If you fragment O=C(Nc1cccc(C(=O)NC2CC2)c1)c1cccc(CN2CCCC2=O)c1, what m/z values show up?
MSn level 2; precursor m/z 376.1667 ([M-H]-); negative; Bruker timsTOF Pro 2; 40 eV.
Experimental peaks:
Large, over 30%: [84.046 [C4H6NO-] 118.030 [C7H4NO-] 201.068 [C11H9N2O2-] 376.167 [C22H22N3O3-]]
Medium, 5 to 30%: [174.055 [C10H8NO2-] 174.092 [C11H12NO-] 293.131 [C18H17N2O2-]]
Small, up to 5%: [82.030 [C4H4NO-] 173.035 [C9H5N2O2-] 209.083 [C14H11NO-]]
